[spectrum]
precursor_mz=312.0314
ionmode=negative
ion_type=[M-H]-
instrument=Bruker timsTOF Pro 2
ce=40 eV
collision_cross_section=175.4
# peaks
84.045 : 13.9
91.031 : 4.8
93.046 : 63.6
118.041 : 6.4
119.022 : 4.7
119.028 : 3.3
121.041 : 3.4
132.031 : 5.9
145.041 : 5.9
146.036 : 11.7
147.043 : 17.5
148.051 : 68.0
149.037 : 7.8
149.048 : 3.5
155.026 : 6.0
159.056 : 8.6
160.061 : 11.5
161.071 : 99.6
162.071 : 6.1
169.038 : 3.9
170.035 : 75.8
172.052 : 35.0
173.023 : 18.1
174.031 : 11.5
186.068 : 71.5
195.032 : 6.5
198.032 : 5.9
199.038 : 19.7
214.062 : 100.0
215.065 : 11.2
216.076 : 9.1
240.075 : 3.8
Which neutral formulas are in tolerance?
C13H13Cl2N3O2 (+0.6 ppm), C9H8FN7O3S (-2.1 ppm), C10H12N5O3PS (-3.7 ppm), C8H15N3O6S2 (-5.0 ppm), C13H8N5O3P (+7.0 ppm); 72 CHNOPSFCl formulas within 10 ppm
Which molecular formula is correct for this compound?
C13H13Cl2N3O2
Annotated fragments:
199.038 C10H5N3O2-, 170.035 C9H4N3O-, 161.071 C9H9N2O-, 148.051 C7H6N3O-, 93.046 C5H5N2-
Which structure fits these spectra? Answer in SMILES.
O=C(NCC=C(Cl)Cl)c1ccnc(NC(=O)C2CC2)c1
